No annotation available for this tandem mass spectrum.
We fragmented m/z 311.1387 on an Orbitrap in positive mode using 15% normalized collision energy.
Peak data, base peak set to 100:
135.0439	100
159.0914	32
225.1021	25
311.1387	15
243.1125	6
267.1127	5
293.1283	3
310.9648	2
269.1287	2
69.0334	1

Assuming [M+H]+, what neutral mass results? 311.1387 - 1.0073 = 310.1314 Da.
21 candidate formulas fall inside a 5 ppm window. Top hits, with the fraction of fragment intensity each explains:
C8H16F2N8O3 +0.3 ppm, 43%
C18H18N2O3 -1.0 ppm, 100%
C12H19N6O2P +2.3 ppm, 98%
C11H15FN8O2 +3.9 ppm, 97%
C15H19FN2O4 -4.7 ppm, 78%
C18H18N2O3 explains the most fragment signal, so it is taken as the formula (-1.0 ppm, 11 rings plus double bonds).
Main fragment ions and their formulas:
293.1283 C18H17N2O2+, loss of water (H2O)
267.1127 C16H15N2O2+, loss of C2H4O
243.1125 C14H15N2O2+, loss of C4H4O
225.1021 C14H13N2O+, loss of C4H6O2
159.0914 C10H11N2+, loss of C8H8O3
135.0439 C8H7O2+, loss of C10H12N2O; methylenedioxybenzyl or methoxybenzoyl
Fragment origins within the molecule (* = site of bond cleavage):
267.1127 *Nc1ccccc1N(C(=O)c1cccc(OC)c1)C(*)C
243.1125 *Nc1ccccc1N(*)C(=O)c1cccc(OC)c1
135.0439 *C(=O)c1cccc(OC)c1
All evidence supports C18H18N2O3 with the connectivity O(C)c1cccc(C(=O)N2c3ccccc3NC(=O)CC2C)c1.
